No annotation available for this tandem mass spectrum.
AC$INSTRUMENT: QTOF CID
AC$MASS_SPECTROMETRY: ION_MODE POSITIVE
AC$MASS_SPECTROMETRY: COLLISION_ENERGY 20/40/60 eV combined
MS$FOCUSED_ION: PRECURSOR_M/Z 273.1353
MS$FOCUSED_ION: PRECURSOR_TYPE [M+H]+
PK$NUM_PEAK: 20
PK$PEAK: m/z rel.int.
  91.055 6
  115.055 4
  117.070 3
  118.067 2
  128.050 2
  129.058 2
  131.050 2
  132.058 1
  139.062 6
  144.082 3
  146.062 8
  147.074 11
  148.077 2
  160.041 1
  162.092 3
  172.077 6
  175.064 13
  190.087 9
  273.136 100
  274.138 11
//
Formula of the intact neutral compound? C14H16N4O2
Structure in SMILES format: COc1cccc2c1CCN(C(=O)c1cnnn1C)C2
